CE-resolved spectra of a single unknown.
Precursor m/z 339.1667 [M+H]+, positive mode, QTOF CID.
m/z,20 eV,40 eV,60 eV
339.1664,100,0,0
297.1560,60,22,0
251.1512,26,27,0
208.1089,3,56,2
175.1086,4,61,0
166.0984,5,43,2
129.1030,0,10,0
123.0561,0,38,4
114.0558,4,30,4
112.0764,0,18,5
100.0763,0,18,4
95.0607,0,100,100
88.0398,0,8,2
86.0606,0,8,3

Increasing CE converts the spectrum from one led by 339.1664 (C15H23N4O5+) to one led by 95.0607 (C5H7N2+).
Assign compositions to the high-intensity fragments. 297.1560 C13H21N4O4+, 251.1512 C12H19N4O2+, 208.1089 C10H14N3O2+, 175.1086 C7H15N2O3+, 166.0984 C8H12N3O+, 129.1030 C6H13N2O+, 123.0561 C6H7N2O+, 114.0558 C5H8NO2+
Which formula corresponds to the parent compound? C15H22N4O5
Molecular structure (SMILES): CC(=O)N(CC(=O)O)CC1CN(C(=O)Cn2cc(C)cn2)CCO1
